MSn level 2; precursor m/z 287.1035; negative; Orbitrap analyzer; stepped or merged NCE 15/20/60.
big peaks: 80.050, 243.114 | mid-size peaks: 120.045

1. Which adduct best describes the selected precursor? [M-H]-
2. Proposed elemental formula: C15H16N2O4
3. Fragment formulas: 243.114 C14H15N2O2-, 120.045 C7H6NO-, 80.050 C5H6N-
4. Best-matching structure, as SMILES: COc1ccc(C(NC(=O)c2c[nH]cc2C)C(=O)O)cc1
